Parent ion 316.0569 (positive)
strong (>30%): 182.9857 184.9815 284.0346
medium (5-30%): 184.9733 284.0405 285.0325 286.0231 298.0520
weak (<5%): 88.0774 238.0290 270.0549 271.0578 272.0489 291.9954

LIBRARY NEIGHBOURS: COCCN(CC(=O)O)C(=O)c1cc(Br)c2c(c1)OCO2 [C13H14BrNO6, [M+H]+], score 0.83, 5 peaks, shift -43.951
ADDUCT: [M+H]+
FORMULA: C13H14ClNO6
FRAGMENTS: 298.0520 C13H13ClNO5+; 284.0346 C12H11ClNO5+; 182.9857 C8H4ClO3+
SMILES: COCCC(NC(=O)c1cc(Cl)c2c(c1)OCO2)C(=O)O
NAME: 2-[(7-chloro-1,3-dioxaindan-5-yl)formamido]-4-methoxybutanoic acid
INSTRUMENT: Bruker timsTOF Pro 2
COLLISION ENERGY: 20 eV
CCS: 167.5
